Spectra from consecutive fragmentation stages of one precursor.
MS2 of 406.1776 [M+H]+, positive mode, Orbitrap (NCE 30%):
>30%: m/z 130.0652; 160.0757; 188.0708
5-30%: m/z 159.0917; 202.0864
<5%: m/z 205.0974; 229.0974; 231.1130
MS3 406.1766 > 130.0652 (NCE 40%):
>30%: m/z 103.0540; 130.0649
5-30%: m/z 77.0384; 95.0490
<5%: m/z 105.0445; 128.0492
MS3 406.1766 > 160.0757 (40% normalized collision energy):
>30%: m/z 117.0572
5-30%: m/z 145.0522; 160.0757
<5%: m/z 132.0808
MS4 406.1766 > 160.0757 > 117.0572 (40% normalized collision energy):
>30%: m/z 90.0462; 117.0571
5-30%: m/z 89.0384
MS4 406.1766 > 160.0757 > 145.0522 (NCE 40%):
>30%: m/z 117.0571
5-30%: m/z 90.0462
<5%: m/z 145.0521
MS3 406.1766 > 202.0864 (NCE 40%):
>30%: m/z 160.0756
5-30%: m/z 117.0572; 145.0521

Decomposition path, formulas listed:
C23H24N3O4+ -(C14H16N2O4)-> C9H8N+
C23H24N3O4+ -(C13H14N2O3)-> C10H10NO+ -(C2H3O)-> C8H7N+
C23H24N3O4+ -(C13H14N2O3)-> C10H10NO+ -(CH3)-> C9H7NO+
C23H24N3O4+ -(C11H12N2O2)-> C12H12NO2+
{"formula": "C23H23N3O4", "class": "Carboxylic acids and derivatives", "smiles": "COc1ccc2c(ccn2CCC(=O)NC(Cc2c[nH]c3ccccc23)C(=O)O)c1"}
